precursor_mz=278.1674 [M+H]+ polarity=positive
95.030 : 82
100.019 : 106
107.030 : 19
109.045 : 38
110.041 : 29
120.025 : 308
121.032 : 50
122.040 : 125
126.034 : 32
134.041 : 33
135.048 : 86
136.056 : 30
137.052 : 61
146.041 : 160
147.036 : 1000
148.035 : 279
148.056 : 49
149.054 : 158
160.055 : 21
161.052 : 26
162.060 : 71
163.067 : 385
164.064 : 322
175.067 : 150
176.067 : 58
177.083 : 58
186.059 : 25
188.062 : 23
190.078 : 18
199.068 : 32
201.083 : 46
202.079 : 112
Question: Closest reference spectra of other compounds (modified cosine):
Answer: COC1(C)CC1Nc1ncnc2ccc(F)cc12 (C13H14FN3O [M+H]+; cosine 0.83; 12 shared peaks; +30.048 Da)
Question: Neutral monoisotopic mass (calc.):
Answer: 277.1590
Question: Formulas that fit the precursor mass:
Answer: C12H21F2N3O2 (-0.2 ppm), C13H25FNO2P (-2.1 ppm), C14H25ClFNO (-2.7 ppm), C15H20FN3O (+3.9 ppm); 10 CHNOPSFCl formulas within 10 ppm
Question: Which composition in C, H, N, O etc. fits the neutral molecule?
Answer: C15H20FN3O
Question: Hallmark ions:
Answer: 109.045 = fluorobenzyl
Question: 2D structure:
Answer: CC(C)C(Nc1ncnc2ccc(F)cc12)C(C)(C)O
Question: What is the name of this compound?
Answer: (3S)-3-[(6-fluoroquinazolin-4-yl)amino]-2,4-dimethylpentan-2-ol
Question: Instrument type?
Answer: Bruker timsTOF Pro 2
Question: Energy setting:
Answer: 60 eV
